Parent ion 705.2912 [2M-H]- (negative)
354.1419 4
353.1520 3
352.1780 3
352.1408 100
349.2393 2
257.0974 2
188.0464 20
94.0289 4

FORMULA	C18H19N5O3
PRECURSOR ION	C36H37N10O6-
SMILES	Cc1[nH]c2ccnn2c(=O)c1CC(=O)N1CCC(Oc2ccncc2)C1
INSTRUMENT	Bruker timsTOF Pro 2
COLLISION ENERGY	20/40/60 eV combined
CCS	259.3
